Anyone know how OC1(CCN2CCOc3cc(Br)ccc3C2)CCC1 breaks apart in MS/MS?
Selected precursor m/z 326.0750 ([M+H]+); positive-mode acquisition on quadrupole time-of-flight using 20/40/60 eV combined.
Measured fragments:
m/z & Abund & ion \\
108.0816 & 2 & C7H10N+ \\
122.0967 & 3 & C8H12N+ \\
124.1126 & 10 & C8H14N+ \\
131.0499 & 3 & C9H7O+ \\
132.0575 & 19 & C9H8O+ \\
134.0732 & 12 & C9H10O+ \\
142.1230 & 3 & C8H16NO+ \\
168.9653 & 2 & C7H6Br+ \\
184.9603 & 4 & C7H6BrO+ \\
210.9764 & 2 & C9H8BrO+ \\
240.0023 & 89 & C10H11BrNO+ \\
256.0336 & 10 & C11H15BrNO+ \\
308.0648 & 11 & C15H19BrNO+ \\
326.0755 & 100 & C15H21BrNO2+ \\
CCS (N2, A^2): 168.8
